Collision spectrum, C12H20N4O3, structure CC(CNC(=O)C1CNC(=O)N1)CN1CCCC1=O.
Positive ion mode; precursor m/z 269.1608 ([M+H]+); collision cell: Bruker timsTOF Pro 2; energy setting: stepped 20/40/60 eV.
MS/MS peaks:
70.0660 : 0.099
85.0403 : 0.141
86.0608 : 0.097
98.0607 : 0.606
101.0352 : 0.133
103.0508 : 0.064
140.1074 : 1.000
155.0820 : 0.241
157.1340 : 0.072
240.1347 : 0.969
252.1349 : 0.139
269.1613 : 0.459
